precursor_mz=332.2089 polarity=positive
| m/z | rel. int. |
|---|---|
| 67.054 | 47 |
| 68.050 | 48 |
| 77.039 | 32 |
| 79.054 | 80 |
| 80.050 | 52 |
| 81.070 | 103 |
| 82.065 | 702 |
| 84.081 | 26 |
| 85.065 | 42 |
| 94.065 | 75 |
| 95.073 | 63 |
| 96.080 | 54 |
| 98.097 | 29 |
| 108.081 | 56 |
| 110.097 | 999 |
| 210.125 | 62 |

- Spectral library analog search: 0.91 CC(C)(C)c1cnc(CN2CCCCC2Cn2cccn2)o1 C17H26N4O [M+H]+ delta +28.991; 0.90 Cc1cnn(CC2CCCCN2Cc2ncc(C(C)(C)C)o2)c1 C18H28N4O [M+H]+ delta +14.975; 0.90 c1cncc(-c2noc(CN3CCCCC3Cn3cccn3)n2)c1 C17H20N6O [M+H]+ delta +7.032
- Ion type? [M+H]+
- Candidate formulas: C17H25N5O2 (+2.4 ppm), C12H25F4N5O (+6.3 ppm), C12H23F2N9 (-8.5 ppm), C15H24F3N5 (+9.8 ppm); 17 CHNOPSFCl formulas within 10 ppm
- Anyone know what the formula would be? C17H25N5O2
- Please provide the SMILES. c1cnn(CC2CCCCN2Cc2noc(C3CCOCC3)n2)c1
- Which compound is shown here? 1-{[5-(oxan-4-yl)-1,2,4-oxadiazol-3-yl]methyl}-2-[(1H-pyrazol-1-yl)methyl]piperidine
- Which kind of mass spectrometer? Bruker timsTOF Pro 2
- Which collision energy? 60 eV
- CCS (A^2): 181.4
